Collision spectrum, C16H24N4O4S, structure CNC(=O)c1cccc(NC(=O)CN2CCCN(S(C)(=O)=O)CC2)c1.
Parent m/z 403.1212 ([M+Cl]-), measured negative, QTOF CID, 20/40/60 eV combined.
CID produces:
  78.975=0.02 (HNO2S-)
  78.986=0.02 (CH3O2S-)
  93.999=0.05 (CH4NO2S-)
  149.072=0.10 (C8H9N2O-)
  175.052=0.04 (C9H7N2O2-)
  234.123=0.03 (C12H16N3O2-)
  234.126=0.03
  260.140=0.03 (C14H18N3O2-)
  272.142=0.04
  289.167=0.19 (C15H21N4O2-)
  367.144=1.00 (C16H23N4O4S-)
Collision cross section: 191.8
